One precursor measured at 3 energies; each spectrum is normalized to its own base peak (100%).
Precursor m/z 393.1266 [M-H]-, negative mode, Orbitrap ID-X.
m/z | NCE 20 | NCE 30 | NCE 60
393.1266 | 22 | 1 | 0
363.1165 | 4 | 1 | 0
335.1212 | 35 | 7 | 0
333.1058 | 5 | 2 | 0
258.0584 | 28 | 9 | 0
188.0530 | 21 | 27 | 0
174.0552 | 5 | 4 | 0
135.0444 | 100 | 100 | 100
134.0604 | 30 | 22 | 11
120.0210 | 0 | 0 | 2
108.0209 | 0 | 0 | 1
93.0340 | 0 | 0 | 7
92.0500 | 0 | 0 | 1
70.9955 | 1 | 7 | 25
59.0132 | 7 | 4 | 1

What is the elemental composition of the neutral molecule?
C22H22N2O3S
What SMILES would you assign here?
CC(=O)c1ccc(OCC(=O)NCc2sc(-c3ccccc3C)nc2C)cc1
